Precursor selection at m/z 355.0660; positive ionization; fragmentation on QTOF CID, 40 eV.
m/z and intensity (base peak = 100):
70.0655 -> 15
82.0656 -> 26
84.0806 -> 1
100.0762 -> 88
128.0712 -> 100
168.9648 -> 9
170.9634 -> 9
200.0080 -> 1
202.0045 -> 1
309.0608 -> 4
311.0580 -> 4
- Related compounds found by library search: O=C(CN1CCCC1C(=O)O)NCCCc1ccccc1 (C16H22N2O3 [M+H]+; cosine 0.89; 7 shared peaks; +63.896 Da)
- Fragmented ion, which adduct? [M+H]+
- Elemental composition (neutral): C15H19BrN2O3
- Determine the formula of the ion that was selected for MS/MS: C15H20BrN2O3+
- Key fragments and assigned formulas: 309.0608 C14H18BrN2O+; 168.9648 C7H6Br+; 128.0712 C6H10NO2+; 100.0762 C5H10NO+; 82.0656 C5H8N+; 70.0655 C4H8N+
- Observed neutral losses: CH2O2 (formic acid (or H2O + CO)) to 309.0608
- Please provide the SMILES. C(=O)(CN1CCCC1C(=O)O)N(C)Cc1ccccc1Br
